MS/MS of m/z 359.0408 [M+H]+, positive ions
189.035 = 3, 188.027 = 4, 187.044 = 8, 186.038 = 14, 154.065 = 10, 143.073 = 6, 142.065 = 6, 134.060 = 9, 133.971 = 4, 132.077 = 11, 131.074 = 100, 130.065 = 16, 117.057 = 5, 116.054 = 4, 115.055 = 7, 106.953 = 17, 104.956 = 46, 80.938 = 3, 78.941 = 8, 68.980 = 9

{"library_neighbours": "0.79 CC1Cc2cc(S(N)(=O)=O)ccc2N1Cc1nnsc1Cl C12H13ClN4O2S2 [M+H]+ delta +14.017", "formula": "C13H15ClN4O2S2", "groups": "aniline nitrogen, sulfonamide, benzene ring, aryl chloride", "smiles": "CN(C)S(=O)(=O)c1ccc2c(c1)CCN2Cc1nnsc1Cl", "instrument": "Bruker timsTOF Pro 2", "collision_energy": "60 eV", "ccs": "179.6"}
